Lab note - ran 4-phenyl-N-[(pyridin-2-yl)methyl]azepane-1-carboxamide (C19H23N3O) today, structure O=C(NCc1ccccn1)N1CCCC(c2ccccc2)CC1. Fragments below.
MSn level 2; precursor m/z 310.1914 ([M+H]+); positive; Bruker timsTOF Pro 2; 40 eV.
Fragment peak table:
strong (>30%): 92.0506 [C6H6N+] 135.0560 [C7H7N2O+] 176.1442 [C12H18N+]
medium (5-30%): 91.0552 [C7H7+] 105.0708 [C8H9+] 117.0707 [C9H9+] 131.0863 [C10H11+]
weak (<5%): 84.0823 [C5H10N+] 129.0709 [C10H9+] 146.0976 [C10H12N+] 157.1014 [C12H13+] 202.1230 [C13H16NO+]
